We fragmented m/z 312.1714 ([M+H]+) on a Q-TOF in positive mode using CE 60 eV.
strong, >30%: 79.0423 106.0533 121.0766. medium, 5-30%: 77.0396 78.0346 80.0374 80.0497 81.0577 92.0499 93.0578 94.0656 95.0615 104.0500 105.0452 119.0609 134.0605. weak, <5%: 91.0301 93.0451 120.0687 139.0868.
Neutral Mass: 311.1634
Fragments: 134.0605 C8H8NO+, 121.0766 C7H9N2+, 106.0533 C6H6N2+, 105.0452 C6H5N2+, 94.0656 C6H8N+, 93.0578 C6H7N+, 80.0497 C5H6N+, 79.0423 C5H5N+
Formula: C18H21N3O2
Rdbe: 10
Smiles: Cc1ccc2c(c1)OC(C)CN2C(=O)c1cc(N(C)C)ccn1
